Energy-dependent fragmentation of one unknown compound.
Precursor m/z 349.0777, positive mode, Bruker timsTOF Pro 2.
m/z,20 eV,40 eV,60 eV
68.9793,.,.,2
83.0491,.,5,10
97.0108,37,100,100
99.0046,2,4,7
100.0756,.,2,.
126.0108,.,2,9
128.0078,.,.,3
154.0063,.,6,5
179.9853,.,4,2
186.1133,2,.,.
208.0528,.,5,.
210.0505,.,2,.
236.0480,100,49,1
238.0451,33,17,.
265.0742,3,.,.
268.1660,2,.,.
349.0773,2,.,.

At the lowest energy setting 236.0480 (C12H11ClNO2+) is the base peak; at the highest, 97.0108 (C5H5S+) is.
Adduct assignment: [M+H]+
Formula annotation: C17H17ClN2O2S
Structure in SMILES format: CC1CC1C(=O)Nc1ccc(Cl)c(C(=O)NCc2cccs2)c1
